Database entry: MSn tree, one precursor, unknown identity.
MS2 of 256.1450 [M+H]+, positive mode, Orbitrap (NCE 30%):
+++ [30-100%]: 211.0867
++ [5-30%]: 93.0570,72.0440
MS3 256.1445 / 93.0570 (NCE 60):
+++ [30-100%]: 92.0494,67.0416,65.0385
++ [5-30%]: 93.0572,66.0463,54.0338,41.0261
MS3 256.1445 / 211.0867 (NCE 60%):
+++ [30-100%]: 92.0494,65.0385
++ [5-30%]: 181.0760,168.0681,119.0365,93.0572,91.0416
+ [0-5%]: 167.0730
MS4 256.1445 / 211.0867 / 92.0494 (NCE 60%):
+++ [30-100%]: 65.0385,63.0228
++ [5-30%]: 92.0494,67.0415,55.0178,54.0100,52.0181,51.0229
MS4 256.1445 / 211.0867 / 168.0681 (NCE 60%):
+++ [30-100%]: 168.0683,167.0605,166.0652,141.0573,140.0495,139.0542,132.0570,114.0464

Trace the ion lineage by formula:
C15H18N3O+, minus C9H11N2O gives C6H7N+
C15H18N3O+, minus C2H7N gives C13H11N2O+, minus C7H5NO gives C6H6N+
C15H18N3O+, minus C2H7N gives C13H11N2O+, minus C2H3O gives C11H8N2+
FORMULA	C15H17N3O
SMILES	c1cc(CNc2ccc(C(=O)N(C)C)cc2)ccn1
